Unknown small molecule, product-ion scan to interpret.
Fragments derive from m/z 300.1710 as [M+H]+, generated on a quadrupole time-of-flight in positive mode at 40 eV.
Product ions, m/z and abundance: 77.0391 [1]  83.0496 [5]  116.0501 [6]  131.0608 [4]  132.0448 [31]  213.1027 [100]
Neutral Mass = 299.1634
Precursor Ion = C17H22N3O2+
Fragments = 213.1027 C13H13N2O+; 116.0501 C8H6N+; 83.0496 C5H7O+
Neutral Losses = C4H9NO (morpholine) to 213.1027
Formula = C17H21N3O2
Rdbe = 9
Groups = tertiary amine, benzene ring, morpholine
Smiles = CC=C(C)c1nc(-c2cccc(CN3CCOCC3)c2)no1
Name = 4-({3-[5-(but-2-en-2-yl)-1,2,4-oxadiazol-3-yl]phenyl}methyl)morpholine
